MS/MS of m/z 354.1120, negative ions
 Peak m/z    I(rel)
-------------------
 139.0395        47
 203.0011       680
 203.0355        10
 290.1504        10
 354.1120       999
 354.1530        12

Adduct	[M-H]-
Formula	C15H21N3O5S
Fragments	203.0011 C7H7O5S-, 139.0395 C7H7O3-
Smiles	CCCC(C)c1cc(NS(=O)(=O)c2cc(C(=O)OC)oc2C)n[nH]1
Instrument	Orbitrap ID-X
Collision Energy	NCE 20%
